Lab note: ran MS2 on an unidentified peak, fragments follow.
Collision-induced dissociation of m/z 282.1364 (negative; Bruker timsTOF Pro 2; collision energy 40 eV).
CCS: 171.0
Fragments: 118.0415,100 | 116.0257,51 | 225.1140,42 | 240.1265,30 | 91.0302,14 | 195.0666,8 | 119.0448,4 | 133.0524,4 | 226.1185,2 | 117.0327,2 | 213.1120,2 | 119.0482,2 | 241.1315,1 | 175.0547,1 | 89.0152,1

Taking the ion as [M-H]-, the neutral mass is 282.1364 + 1.0073 = 283.1437 Da.
Even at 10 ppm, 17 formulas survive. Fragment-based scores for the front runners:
C15H17N5O +1.3 ppm, 98%
C12H18FN5O2 -2.7 ppm, 95%
C13H22N3O2P -4.5 ppm, 93%
C14H22ClN3O -5.2 ppm, 74%
C14H21NO5 +6.0 ppm, 92%
The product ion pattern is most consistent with C15H17N5O (mass error +1.3 ppm, RDBE 10).
The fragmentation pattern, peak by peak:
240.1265 C13H14N5-, loss of C2H2O
225.1140 C13H13N4-, loss of C2H3NO
118.0415 C6H4N3-, loss of C9H12N2O
116.0257 C6H2N3-, loss of C9H14N2O
91.0302 C5H3N2-, loss of C10H13N3O
Pieces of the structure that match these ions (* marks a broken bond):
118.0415 *Nc1ccc(C#N)cn1
116.0257 *Nc1ccc(C#N)cn1
91.0302 *Nc1ccc(*)cn1
Identification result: 6-{[(1S,3R)-3-[(5-methyl-1,3,4-oxadiazol-2-yl)methyl]cyclopentyl]amino}pyridine-3-carbonitrile (C15H17N5O) with SMILES Cc1nnc(CC2CCC(Nc3ccc(C#N)cn3)C2)o1.
